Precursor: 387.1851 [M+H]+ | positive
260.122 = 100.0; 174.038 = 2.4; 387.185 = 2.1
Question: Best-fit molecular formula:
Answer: C20H26N4O2S
Question: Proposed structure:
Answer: O=C(NC1CCCOC1)N1CCN(Cc2csc(-c3ccccc3)n2)CC1
Question: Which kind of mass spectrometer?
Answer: Bruker timsTOF Pro 2
Question: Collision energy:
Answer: 20 eV
Question: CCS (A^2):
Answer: 198.6
